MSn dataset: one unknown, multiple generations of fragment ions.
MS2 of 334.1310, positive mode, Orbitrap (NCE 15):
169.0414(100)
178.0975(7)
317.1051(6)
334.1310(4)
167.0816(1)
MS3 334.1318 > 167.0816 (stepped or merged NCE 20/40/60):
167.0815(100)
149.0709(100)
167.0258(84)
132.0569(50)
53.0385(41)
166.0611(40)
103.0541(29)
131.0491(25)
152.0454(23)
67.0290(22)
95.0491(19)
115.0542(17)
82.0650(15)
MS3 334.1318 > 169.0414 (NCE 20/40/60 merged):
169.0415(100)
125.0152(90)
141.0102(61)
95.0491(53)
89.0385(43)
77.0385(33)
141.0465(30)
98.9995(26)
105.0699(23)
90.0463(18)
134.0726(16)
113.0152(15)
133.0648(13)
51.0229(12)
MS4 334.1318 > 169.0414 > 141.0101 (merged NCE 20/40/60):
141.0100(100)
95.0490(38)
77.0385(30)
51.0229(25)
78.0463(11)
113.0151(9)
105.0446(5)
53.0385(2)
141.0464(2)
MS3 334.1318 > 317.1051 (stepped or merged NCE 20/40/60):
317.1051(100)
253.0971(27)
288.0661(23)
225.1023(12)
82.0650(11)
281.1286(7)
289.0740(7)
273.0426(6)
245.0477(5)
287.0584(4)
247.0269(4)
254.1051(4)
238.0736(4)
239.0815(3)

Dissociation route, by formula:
C17H21ClN3O2+ -(C8H11N3O)-> C9H10ClO+ -(C2H4)-> C7H6ClO+
C17H21ClN3O2+ -(H3N)-> C17H18ClN2O2+
adduct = [M+H]+
formula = C17H20ClN3O2
smiles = CCOc1cc(Cl)ccc1CNC(=O)c1cc(C2CC2)n(C)n1
